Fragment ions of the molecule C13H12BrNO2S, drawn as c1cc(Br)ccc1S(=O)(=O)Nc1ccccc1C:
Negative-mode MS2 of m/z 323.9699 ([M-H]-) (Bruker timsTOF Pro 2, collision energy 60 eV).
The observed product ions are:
major (>30%): [78.919]
moderate (5-30%): [106.066, 154.951]
minor (<5%): [218.912]
CCS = 162.4
